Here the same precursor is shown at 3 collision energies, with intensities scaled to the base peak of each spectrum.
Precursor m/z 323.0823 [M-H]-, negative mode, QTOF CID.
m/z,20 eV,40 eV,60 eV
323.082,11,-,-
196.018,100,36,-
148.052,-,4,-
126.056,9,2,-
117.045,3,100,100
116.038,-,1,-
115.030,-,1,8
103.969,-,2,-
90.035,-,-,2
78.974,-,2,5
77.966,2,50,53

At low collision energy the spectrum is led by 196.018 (C7H6N3O2S-); at high energy, 117.045 (C7H5N2-) takes over.
What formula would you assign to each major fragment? 196.018 C7H6N3O2S-; 117.045 C7H5N2-; 77.966 NO2S-. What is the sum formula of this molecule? C13H16N4O4S. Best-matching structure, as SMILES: NS(=O)(=O)c1nc(C(=O)NCC(O)C2CC2)n2ccccc12. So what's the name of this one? N-(2-cyclopropyl-2-hydroxyethyl)-1-sulfamoylimidazo[1,5-a]pyridine-3-carboxamide.
